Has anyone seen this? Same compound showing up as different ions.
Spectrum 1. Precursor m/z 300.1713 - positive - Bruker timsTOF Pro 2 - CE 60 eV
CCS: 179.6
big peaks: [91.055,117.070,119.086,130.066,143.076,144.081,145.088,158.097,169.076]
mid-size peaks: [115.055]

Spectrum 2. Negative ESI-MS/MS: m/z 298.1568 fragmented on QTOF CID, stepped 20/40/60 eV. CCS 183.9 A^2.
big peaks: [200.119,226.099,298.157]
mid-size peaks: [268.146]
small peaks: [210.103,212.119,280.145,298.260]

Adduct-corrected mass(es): 299.1640 from 300.1713 as [M+H]+; 299.1641 from 298.1568 as [M-H]-.
formula	C17H21N3O2
fragments	from the [M+H]+ precursor, 169.076 C11H9N2+; 119.086 C9H11+; 117.070 C9H9+
smiles	Cc1cc(C)c(-c2cc(NC(=O)C3CCOC3)n[nH]2)cc1C
